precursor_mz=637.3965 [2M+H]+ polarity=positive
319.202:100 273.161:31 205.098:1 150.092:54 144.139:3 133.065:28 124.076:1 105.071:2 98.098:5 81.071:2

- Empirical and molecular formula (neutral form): C18H26N2O3
- Write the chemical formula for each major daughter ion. 319.202 C18H27N2O3+, 273.161 C16H21N2O2+, 150.092 C9H12NO+, 133.065 C9H9O+, 98.098 C6H12N+
- What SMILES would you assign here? CCOC1CC(CCNC(=O)NC2COc3ccccc3C2)C1
- Instrument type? Bruker timsTOF Pro 2
- Energy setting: 20/40/60 eV combined
- CCS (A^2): 257.3
